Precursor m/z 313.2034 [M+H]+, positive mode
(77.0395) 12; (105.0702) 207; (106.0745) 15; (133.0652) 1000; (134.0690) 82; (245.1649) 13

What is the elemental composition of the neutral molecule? C18H24N4O
Ion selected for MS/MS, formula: C18H25N4O+
Which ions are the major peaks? 133.0652 C9H9O+; 105.0702 C8H9+
Neutral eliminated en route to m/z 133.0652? C9H16N4
Q: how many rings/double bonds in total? 9
Compound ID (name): 4-(2,6-dimethylbenzoyl)-1-ethyl-2-(1H-imidazol-2-yl)piperazine
What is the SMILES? CCN1CCN(C(=O)c2c(C)cccc2C)CC1c1ncc[nH]1
Which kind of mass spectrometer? Bruker timsTOF Pro 2
Energy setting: 40 eV
CCS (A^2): 170.0
